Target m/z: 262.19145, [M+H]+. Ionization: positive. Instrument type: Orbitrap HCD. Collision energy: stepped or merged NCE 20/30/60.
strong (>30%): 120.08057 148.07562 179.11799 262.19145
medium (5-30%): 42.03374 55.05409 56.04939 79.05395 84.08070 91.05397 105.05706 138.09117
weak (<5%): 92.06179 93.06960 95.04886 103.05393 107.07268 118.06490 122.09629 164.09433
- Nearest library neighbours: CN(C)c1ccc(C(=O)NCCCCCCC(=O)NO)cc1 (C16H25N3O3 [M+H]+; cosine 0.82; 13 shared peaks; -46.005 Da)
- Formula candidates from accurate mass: C15H23N3O (+0.2 ppm), C12H24FN3O2 (-4.1 ppm)
- State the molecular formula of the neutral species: C15H23N3O
- MS2 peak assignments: 179.11799 C10H15N2O+; 148.07562 C9H10NO+; 120.08057 C8H10N+
- Structural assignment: CN(C)c1cccc(C(=O)N(C)C2CCNCC2)c1
